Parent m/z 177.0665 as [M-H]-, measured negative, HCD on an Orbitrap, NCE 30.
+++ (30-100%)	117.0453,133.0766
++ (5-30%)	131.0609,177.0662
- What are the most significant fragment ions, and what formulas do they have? 133.0766 C8H9N2-; 131.0609 C8H7N2-; 117.0453 C7H5N2-
- List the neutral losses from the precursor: CO2 (carbon dioxide) to 133.0766; CH2O2 (formic acid (or H2O + CO)) to 131.0609
- Write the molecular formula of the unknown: C9H10N2O2
- Groups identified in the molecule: carboxylic acid, pyrimidine
- Which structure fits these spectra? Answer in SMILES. O=C(O)C1CCc2ncncc2C1
- Give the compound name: 5,6,7,8-tetrahydroquinazoline-6-carboxylic acid
